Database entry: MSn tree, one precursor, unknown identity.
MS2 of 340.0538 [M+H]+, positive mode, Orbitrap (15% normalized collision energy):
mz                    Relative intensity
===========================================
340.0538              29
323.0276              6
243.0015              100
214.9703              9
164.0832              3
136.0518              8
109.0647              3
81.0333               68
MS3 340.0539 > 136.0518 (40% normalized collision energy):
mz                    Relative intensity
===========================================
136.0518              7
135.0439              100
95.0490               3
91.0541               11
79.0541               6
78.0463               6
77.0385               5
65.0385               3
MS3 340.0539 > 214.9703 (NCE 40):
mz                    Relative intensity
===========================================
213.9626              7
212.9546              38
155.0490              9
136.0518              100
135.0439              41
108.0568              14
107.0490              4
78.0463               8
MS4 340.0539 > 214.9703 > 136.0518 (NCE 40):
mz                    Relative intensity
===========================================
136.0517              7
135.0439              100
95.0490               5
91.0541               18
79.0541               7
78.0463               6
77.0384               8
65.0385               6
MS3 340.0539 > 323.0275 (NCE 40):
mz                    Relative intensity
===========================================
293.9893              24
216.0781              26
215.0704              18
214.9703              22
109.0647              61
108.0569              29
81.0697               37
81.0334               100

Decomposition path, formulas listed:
C15H19BrNO3+ -(C7H11NO)-> C8H8BrO2+
C15H19BrNO3+ -(H3N)-> C15H16BrO3+
Anyone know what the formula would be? C15H18BrNO3. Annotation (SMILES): CCOc1c(CNCc2ccco2)cc(Br)cc1OC. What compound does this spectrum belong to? N-(5-bromo-2-ethoxy-3-methoxybenzyl)-N-(2-furylmethyl)amine.
